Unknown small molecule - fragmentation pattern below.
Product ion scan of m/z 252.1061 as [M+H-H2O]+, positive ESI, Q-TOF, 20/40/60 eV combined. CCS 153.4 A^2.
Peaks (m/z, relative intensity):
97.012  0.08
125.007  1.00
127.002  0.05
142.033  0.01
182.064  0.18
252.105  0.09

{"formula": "C13H19NO3S", "smiles": "Cc1ccsc1C(=O)NC(C)(C)C(C)(C)C(=O)O"}
